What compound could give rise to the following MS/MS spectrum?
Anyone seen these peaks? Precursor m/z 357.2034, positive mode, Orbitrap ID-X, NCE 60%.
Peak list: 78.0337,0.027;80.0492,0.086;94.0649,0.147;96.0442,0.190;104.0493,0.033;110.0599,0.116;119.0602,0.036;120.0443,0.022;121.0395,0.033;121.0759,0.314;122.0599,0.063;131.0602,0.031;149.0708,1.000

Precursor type [M+H]+; M(neutral) = 357.2034 - 1.0073 = 356.1961 Da.
5 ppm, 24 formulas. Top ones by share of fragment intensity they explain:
C18H24N6O2 +0.1 ppm, 100%
C15H25FN6O3 -3.1 ppm, 100%
C16H29N4O3P -4.5 ppm, 100%
Same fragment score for C18H24N6O2 and C15H25FN6O3; reported formula C18H24N6O2 (error +0.1 ppm, RDBE 10).
Assign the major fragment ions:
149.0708 C8H9N2O+, loss of C10H16N4O
121.0759 C7H9N2+, loss of C11H16N4O2
121.0395 C6H5N2O+, loss of C12H20N4O
119.0602 C7H7N2+, loss of C11H18N4O2
110.0599 C6H8NO+, loss of C12H17N5O
104.0493 C7H6N+, loss of C11H19N5O2
96.0442 C5H6NO+, loss of C13H19N5O
94.0649 C6H8N+, loss of C12H17N5O2
80.0492 C5H6N+, loss of C13H19N5O2
Structure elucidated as C1(CNC(=O)c2cccnc2N(C)C)CCC(c2nc(C3CC3)n[nH]2)O1; its formula is C18H24N6O2.
